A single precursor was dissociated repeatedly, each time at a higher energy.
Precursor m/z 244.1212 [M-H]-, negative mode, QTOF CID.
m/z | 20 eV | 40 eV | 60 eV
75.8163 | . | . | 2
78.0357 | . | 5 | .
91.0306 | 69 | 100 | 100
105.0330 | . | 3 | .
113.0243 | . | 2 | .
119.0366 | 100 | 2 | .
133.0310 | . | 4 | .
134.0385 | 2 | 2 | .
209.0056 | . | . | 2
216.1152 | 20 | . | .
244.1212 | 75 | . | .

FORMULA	C12H15N5O
SMILES	O=C(NC1CCCCC1)c1ccc2nnnn2c1
NAME	N-cyclohexyl-[1,2,3,4]tetrazolo[1,5-a]pyridine-6-carboxamide
